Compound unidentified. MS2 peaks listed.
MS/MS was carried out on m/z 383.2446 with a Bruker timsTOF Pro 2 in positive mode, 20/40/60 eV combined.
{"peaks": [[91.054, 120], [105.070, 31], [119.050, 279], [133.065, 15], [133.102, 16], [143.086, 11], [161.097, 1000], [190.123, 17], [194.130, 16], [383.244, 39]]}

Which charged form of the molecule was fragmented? [M+H]+. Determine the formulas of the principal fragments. 161.097 C11H13O+, 119.050 C8H7O+, 105.070 C8H9+, 91.054 C7H7+. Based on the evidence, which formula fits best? C22H30N4O2. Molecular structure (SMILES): Cc1c(C2C(CNCc3cccc4c3OC(C)(C)C4)CC(=O)N2C)cnn1C.
